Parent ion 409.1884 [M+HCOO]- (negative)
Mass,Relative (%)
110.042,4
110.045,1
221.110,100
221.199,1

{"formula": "C18H25FN4O3", "fragments": "221.110 C12H14FN2O-; 110.042 C6H5FN-", "smiles": "N(C)(CC)C(=O)CNC(=O)N1CCC(C(=O)Nc2ccc(F)cc2)CC1", "instrument": "Bruker timsTOF Pro 2", "collision_energy": "40 eV", "ccs": "198.3"}
